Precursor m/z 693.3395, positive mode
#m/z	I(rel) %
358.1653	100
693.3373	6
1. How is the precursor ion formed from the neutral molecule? [2M+Na]+
2. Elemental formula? C19H21N5O
3. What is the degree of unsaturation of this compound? 12
4. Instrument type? Bruker timsTOF Pro 2
5. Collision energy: stepped 20/40/60 eV
6. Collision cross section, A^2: 266.2
